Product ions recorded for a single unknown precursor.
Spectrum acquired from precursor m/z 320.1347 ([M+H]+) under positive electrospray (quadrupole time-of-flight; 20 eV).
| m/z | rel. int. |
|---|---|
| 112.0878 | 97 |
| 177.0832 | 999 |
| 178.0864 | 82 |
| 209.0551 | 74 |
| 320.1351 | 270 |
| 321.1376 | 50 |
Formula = C15H18FN5S
Smiles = CCc1nnc(SCc2nc3c(F)cccc3n2CC)n1C
